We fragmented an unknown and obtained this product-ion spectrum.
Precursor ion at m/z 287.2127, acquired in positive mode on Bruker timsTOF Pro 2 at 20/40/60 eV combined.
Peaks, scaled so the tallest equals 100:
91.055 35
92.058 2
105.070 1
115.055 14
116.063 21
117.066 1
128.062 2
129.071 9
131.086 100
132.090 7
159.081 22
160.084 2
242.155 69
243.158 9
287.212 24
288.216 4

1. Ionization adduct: [M+H]+
2. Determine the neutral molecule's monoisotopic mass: 286.2045
3. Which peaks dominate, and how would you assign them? 242.155 C16H20NO+; 159.081 C11H11O+; 131.086 C10H11+; 116.063 C9H8+; 91.055 C7H7+
4. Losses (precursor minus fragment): C2H7N (dimethylamine or ethylamine) to 242.155
5. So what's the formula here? C18H26N2O
6. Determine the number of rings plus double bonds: 7
7. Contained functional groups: amide; tertiary amine; benzene ring
8. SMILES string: Cc1cccc(C2(C(=O)NCC(C3CC3)N(C)C)CC2)c1
